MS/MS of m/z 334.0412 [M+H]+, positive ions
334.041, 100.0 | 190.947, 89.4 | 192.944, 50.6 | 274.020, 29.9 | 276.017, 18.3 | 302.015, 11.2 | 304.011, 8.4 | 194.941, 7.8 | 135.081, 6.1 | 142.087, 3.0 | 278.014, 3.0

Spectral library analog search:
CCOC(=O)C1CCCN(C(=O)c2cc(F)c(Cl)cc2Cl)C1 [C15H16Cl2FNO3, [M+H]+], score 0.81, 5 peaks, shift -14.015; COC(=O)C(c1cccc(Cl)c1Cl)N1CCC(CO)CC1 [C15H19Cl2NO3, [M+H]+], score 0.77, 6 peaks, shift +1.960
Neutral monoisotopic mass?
333.0335
Determine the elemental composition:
C14H14Cl2FNO3
What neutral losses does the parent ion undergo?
CH4O (methanol) to 302.015
Does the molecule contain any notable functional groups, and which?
ester; amide; methoxy; benzene ring; piperidine; aryl fluoride; aryl chloride
Assigned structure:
C1CC(C(=O)OC)CCN1C(=O)c1cc(F)c(Cl)cc1Cl
Instrument:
Bruker timsTOF Pro 2
CE:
20 eV
Collision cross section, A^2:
169.8
